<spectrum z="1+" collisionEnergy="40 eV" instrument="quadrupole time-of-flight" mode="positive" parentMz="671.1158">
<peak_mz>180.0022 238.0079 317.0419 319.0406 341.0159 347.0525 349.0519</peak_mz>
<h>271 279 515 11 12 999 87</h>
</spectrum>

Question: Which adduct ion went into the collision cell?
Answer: [2M+Na]+
Question: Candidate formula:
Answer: C16H14F2O3S
Question: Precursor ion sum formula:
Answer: C32H28F4NaO6S2+
Question: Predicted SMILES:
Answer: O=S(Cc1ccccc1F)Cc1cc(F)cc2c1OCOC2
